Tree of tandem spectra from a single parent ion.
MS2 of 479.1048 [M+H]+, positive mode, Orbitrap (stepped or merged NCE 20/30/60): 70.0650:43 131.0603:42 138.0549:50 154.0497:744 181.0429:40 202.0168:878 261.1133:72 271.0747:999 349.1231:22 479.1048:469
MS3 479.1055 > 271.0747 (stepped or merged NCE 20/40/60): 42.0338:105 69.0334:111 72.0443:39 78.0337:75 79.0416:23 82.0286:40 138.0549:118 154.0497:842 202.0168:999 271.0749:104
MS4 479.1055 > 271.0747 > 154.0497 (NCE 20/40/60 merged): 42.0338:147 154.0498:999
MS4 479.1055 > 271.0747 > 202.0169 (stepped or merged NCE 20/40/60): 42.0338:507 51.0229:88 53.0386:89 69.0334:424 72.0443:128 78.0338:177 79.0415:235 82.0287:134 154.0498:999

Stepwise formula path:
C20H23N4O6S2+ -(C9H8N2O2S)-> C11H15N2O4S+ -(C4H7N)-> C7H8NO4S+
- What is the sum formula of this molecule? C20H22N4O6S2
- Which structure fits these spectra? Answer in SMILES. O(C)c1ccc2nc(NC(=O)C3CCCN3S(=O)(=O)c3cc(C(=O)OC)n(C)c3)sc2c1
